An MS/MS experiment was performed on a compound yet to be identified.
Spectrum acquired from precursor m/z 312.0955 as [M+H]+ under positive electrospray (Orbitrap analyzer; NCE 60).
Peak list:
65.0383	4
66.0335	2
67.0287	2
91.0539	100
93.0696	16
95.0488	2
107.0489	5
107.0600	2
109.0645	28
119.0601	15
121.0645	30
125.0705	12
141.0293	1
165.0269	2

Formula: C14H12F3N3O2
Smiles: COc1ccccc1CNC(=O)c1nccc(C(F)(F)F)n1
